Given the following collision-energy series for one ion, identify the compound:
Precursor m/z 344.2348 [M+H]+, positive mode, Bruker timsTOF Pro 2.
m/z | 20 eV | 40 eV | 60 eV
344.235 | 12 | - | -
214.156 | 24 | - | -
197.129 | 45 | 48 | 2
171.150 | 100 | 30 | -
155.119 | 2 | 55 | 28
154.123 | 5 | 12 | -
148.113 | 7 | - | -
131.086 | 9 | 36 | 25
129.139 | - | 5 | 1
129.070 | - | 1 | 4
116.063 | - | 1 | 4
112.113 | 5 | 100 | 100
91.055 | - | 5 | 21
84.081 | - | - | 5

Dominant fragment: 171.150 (C9H19N2O+) at low energy, 112.113 (C7H14N+) at high energy.
- Formula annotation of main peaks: 214.156 C10H20N3O2+, 197.129 C10H17N2O2+, 171.150 C9H19N2O+, 155.119 C8H15N2O+, 154.123 C9H16NO+, 131.086 C10H11+, 112.113 C7H14N+, 91.055 C7H7+
- Provide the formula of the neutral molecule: C20H29N3O2
- Give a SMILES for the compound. O=C(NCCC1CCN(C(C)=O)CC1)NC1(C)Cc2ccccc2C1
